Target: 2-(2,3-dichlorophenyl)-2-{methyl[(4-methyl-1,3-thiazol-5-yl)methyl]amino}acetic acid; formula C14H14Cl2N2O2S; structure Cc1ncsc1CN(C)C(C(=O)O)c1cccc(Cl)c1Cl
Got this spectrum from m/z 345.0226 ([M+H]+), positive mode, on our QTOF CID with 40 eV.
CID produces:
> 30 %: 100.0218; 112.0219; 174.9720; 202.9669 | 5–30 %: 188.0038; 246.0090
CCS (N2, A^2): 173.0
